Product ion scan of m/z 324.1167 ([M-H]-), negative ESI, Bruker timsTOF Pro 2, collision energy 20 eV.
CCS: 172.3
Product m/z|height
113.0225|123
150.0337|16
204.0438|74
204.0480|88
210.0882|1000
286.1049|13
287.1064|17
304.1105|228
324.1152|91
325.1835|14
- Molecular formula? C15H17F2N3O3
- Annotation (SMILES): O=C1CN(C(=O)CCCNC(=O)c2ccc(F)cc2F)CCN1
- Identity: 2,4-difluoro-N-[4-oxo-4-(3-oxopiperazin-1-yl)butyl]benzamide
